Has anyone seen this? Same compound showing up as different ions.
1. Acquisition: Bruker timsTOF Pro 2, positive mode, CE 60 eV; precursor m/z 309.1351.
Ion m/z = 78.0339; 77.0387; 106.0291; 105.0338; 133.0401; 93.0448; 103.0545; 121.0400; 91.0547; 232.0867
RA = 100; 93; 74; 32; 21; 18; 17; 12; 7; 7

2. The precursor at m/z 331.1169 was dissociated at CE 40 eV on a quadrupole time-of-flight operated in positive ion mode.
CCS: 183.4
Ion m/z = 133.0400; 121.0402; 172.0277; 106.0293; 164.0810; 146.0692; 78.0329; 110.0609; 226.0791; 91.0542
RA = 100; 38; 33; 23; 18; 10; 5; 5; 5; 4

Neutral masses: 308.1278 from 309.1351 as [M+H]+; 308.1277 from 331.1169 as [M+Na]+.
Formula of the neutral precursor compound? C17H16N4O2
Major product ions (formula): from the [M+H]+ precursor, 133.0401 C7H5N2O+; 106.0291 C6H4NO+; 93.0448 C5H5N2+; 78.0339 C5H4N+; 77.0387 C6H5+
SMILES: CNC(=O)c1cccnc1NCc1cc(-c2ccccc2)on1
